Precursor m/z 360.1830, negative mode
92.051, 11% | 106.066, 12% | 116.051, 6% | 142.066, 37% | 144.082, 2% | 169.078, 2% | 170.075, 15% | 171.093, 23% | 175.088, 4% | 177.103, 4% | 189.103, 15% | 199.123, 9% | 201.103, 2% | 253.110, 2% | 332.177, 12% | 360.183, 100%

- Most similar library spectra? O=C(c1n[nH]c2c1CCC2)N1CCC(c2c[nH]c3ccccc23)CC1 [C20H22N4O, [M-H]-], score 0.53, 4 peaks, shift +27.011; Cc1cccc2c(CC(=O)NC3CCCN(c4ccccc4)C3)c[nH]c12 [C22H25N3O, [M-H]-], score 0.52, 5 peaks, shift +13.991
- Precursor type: [M-H]-
- What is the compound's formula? C21H23N5O
- Formula, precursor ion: C21H22N5O-
- Peak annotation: 199.123 C13H15N2-, 189.103 C11H13N2O-, 177.103 C10H13N2O-, 171.093 C11H11N2-, 142.066 C10H8N-, 116.051 C8H6N-, 106.066 C7H8N-, 92.051 C6H6N-
- Substructure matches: amide; tertiary amine; benzene ring
- Resolved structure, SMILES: Cc1ccccc1NC(=O)C(C)N1CCc2c(nnn2-c2ccccc2)C1
- Which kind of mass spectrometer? Bruker timsTOF Pro 2
- CE: stepped 20/40/60 eV
- Collision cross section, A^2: 190.2
